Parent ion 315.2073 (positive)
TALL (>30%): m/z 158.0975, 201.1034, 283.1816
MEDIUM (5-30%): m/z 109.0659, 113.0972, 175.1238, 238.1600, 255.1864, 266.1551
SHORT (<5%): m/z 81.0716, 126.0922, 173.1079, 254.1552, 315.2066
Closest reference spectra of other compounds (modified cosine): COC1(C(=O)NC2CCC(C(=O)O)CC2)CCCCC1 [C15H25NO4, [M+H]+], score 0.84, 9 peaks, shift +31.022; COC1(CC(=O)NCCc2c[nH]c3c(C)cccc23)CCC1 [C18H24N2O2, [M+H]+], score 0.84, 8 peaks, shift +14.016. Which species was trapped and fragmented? [M+H]+. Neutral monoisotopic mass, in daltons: 314.1994. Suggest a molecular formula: C19H26N2O2. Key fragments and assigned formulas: 283.1816 C18H23N2O+; 266.1551 C18H20NO+; 201.1034 C12H13N2O+; 158.0975 C11H12N+; 109.0659 C7H9O+. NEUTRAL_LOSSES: CH4O (methanol) to 283.1816. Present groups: amide; methoxy; benzene ring; indole. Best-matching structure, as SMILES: COC1(C(=O)NCCc2c[nH]c3c(C)cccc23)CCCCC1. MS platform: Bruker timsTOF Pro 2. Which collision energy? 20 eV. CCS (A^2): 171.9.
